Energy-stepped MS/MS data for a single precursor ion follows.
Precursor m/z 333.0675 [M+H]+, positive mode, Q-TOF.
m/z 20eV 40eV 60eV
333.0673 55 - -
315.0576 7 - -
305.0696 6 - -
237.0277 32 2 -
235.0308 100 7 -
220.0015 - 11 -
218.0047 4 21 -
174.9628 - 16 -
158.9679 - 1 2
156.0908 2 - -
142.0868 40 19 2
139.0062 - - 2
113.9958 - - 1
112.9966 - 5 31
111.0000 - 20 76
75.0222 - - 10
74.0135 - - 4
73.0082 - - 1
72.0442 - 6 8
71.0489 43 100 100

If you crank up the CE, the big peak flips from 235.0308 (C8H12ClN2O2S+) to 71.0489 (C4H7O+).
fragments	235.0308 C8H12ClN2O2S+; 218.0047 C8H9ClNO2S+; 174.9628 C6H4ClO2S+; 142.0868 C7H12NO2+; 111.0000 C6H4Cl+; 75.0222 C6H3+; 71.0489 C4H7O+
formula	C13H17ClN2O4S
smiles	O=C(NCCNS(=O)(=O)c1cccc(Cl)c1)C1CCCO1
